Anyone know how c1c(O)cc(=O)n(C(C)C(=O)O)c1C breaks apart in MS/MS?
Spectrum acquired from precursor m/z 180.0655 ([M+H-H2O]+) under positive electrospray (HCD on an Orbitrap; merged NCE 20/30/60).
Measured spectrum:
mz <- c(41.039, 42.034, 53.039, 67.018, 68.013, 69.033, 84.044, 97.006, 110.060, 126.055, 152.070, 180.066)
intensity <- c(32, 253, 40, 61, 127, 281, 434, 30, 352, 63, 869, 999)
